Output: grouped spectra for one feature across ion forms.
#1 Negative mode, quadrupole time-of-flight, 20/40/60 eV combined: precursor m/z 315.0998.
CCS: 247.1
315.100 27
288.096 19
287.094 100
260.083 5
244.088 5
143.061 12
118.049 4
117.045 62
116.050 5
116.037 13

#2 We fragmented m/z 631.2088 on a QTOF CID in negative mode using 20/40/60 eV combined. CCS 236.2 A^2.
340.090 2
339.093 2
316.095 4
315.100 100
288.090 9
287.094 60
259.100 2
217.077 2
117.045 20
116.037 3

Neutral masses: 316.1071 from 315.0998 as [M-H]-; 316.1080 from 631.2088 as [2M-H]-.
Formula	C17H12N6O
Fragments	from the [2M-H]- precursor, 315.100 C17H11N6O-
Smiles	O=C(Nc1cnc2ccccc2c1)c1cccc(-n2cnnn2)c1
